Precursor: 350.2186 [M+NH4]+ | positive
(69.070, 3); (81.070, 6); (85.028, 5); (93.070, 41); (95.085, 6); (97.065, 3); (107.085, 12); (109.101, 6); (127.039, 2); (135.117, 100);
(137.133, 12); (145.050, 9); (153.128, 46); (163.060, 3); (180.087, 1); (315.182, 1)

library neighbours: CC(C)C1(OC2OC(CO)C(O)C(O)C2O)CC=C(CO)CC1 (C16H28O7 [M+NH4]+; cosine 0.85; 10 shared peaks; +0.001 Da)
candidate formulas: C17H24N4O3 (-0.2 ppm), C9H26ClFN8O2 (-1.1 ppm), C17H32O2S2 (+1.2 ppm), C12H25ClN8O (+2.4 ppm), C16H28O7 (+3.8 ppm); 14 CHNOPSFCl formulas within 5 ppm
formula: C16H28O7
precursor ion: C16H32NO7+
fragments: 153.128 C10H17O+, 135.117 C10H15+, 93.070 C7H9+
class: Terpene glycosides
np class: Terpenoids; Monoterpenoids; Acyclic monoterpenoids
groups: alcohol, glycoside, prenyl
name: Rosiridin
smiles: C(COC1OC(CO)C(O)C(O)C1O)=C(C)C(O)CC=C(C)C
reported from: Rhodiola rosea, Rhodiola sachalinensis, Rhodiola sinuata, Rhodiola linearifolia and others
instrument: Orbitrap ID-X
collision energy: 15% (normalized)
